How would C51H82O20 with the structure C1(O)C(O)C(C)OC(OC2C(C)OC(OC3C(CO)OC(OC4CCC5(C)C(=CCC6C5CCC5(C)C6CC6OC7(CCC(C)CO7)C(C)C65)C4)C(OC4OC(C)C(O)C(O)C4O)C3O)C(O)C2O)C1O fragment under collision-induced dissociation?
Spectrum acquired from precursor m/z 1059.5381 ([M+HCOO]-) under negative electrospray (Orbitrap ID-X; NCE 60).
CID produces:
INTENSE (above 30% of base peak): [59.0133 [C2H3O2-] 71.0132 [C3H3O2-] 73.0288 [C3H5O2-] 85.0289 [C4H5O2-] 89.0238 [C3H5O3-] 101.0238 [C4H5O3-]]
MODERATE (5-30%): [87.0082 [C3H3O3-] 113.0240 [C5H5O3-]]
